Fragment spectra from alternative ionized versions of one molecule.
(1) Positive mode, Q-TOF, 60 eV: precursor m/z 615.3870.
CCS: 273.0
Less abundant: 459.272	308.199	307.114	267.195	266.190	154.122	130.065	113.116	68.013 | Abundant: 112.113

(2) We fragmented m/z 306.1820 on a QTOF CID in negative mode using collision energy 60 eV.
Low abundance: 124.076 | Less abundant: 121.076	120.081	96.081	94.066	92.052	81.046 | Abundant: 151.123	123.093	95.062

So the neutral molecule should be 307.1899 from 615.3870 as [2M+H]+, 307.1893 from 306.1820 as [M-H]-.
formula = C16H25N3O3
fragments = from the [2M+H]+ precursor, 154.122 C9H16NO+, 112.113 C7H14N+, 68.013 C3H2NO+
name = N-(1-acetyl-3,3-dimethylpiperidin-4-yl)-3-(propan-2-yl)-1,2-oxazole-4-carboxamide
smiles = CC(=O)N1CCC(NC(=O)c2conc2C(C)C)C(C)(C)C1
